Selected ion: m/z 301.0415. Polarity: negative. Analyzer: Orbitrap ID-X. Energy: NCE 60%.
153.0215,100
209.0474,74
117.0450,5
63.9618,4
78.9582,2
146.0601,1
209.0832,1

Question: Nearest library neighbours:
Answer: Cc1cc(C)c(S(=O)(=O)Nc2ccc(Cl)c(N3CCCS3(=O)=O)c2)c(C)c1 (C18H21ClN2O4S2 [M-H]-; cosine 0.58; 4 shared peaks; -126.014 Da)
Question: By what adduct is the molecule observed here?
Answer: [M-H]-
Question: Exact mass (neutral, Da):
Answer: 302.0492
Question: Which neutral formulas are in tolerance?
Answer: C10H8F6N2O2 (-0.7 ppm), C15H11ClF4 (+0.8 ppm), C12H15ClN2O3S (-1.4 ppm); 35 CHNOPSFCl formulas within 5 ppm
Question: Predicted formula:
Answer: C12H15ClN2O3S
Question: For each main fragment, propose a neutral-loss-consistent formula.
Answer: 63.9618 O2S-
Question: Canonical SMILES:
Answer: CCC(=O)Nc1ccc(Cl)c(N2CCCS2(=O)=O)c1
